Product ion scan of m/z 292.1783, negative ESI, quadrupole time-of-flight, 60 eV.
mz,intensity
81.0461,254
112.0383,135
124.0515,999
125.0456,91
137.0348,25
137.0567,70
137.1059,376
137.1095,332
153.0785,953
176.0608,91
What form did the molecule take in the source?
[M-H]-
Determine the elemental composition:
C14H23N5O2
Fragmentation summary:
153.0785 C6H9N4O-; 137.1095 C8H13N2-; 124.0515 C5H6N3O-
What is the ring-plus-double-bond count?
6
List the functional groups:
urea
Structure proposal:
CC1CCC(NC(=O)NCc2n[nH]c(=O)n2C2CC2)CC1
